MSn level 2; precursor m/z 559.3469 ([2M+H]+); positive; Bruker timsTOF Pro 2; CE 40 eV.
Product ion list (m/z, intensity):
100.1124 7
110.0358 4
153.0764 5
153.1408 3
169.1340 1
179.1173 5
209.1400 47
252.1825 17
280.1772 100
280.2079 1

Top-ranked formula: C13H21N5O2
Substructures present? amide; lactam; piperazine
Annotation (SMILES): CC(C)CN1CCN(C(=O)c2cnn(C)n2)C(C)C1=O
